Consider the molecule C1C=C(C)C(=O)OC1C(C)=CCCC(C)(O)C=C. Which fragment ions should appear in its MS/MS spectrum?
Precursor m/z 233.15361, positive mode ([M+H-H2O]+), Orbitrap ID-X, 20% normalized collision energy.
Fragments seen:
mz,intensity,formula
215.14368,100,C15H19O+
233.15431,92,C15H21O2+
187.14867,81,C14H19+
95.08562,76,C7H11+
159.11717,63,C12H15+
187.11229,56,C13H15O+
135.11706,48,C10H15+
173.09668,47,C12H13O+
107.08565,41,C8H11+
137.05997,40,C8H9O2+
145.10155,37,C11H13+
133.10143,33,C10H13+
93.06998,30,C7H9+
81.06995,29,C6H9+
159.08077,25,C11H11O+
119.08575,21,C9H11+
